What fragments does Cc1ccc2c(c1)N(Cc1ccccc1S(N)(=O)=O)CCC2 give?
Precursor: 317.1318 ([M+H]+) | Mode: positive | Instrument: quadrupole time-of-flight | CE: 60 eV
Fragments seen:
```text
105.0700 | 2
117.0589 | 11
130.0661 | 10
131.0733 | 21
132.0813 | 52
146.0968 | 100
```
Ion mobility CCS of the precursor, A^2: 168.4
